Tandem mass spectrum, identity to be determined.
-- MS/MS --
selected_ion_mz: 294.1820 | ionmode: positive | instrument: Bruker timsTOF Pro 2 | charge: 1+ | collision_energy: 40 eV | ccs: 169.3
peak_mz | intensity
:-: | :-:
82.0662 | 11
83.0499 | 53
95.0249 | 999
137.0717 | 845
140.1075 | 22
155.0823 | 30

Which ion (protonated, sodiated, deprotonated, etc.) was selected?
[M+H]+
Molecular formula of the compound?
C15H23N3O3
Give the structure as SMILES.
CC1CN(C(=O)c2cn(C(C)C)cn2)CC2(CCOC2)O1
